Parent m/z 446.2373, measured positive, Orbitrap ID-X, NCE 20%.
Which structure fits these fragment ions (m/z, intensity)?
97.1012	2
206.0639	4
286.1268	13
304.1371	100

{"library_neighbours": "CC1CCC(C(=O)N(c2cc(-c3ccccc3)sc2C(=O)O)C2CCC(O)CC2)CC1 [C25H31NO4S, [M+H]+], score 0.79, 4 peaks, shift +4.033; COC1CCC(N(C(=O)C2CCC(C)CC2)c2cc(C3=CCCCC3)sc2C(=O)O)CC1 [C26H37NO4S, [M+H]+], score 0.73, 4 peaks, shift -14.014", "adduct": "[M+H]+", "formula": "C25H35NO4S", "class": "Thiophene carboxylic acids and derivatives", "groups": "carboxylic acid; amide; alcohol; thiophene; alkyne", "smiles": "CC1CCC(C(=O)N(c2cc(C#CC(C)(C)C)sc2C(=O)O)C2CCC(O)CC2)CC1", "name": "Lomibuvir"}
